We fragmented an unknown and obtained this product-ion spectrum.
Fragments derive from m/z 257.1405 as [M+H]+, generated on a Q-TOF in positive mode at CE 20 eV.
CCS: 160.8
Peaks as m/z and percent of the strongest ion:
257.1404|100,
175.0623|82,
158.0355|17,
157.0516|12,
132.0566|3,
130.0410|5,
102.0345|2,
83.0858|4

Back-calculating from [M+H]+, 257.1405 - 1.0073 yields a neutral mass of 256.1332 Da.
Formula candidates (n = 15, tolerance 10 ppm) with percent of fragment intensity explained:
C6H18ClFN8 +2.0 ppm, 85%
C14H16N4O +3.2 ppm, 100%
C12H21N2O2P -3.3 ppm, 99%
C13H21ClN2O -4.0 ppm, 99%
C7H13FN10 +9.2 ppm, 96%
Candidate C14H16N4O preferred (+3.2 ppm, RDBE 9); candidates such as C12H21N2O2P achieve the same coverage only with more heteroatom kinds.
Fragments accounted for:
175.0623 C8H7N4O+, loss of C6H10
158.0355 C8H4N3O+, loss of C6H13N
157.0516 C8H5N4+, loss of C6H12O
130.0410 C7H4N3+, loss of C7H13NO
83.0858 C6H11+, loss of C8H6N4O
Suggested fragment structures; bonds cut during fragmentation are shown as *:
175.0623 *NC(=O)c1nnc2ccccc2n1
158.0355 *C(=O)c1nnc2ccccc2n1
130.0410 *c1nnc2ccccc2n1
83.0858 *CC1CCCC1
The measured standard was N-(cyclopentylmethyl)-1,2,4-benzotriazine-3-carboxamide (C14H16N4O), SMILES O=C(NCC1CCCC1)c1nnc2ccccc2n1.
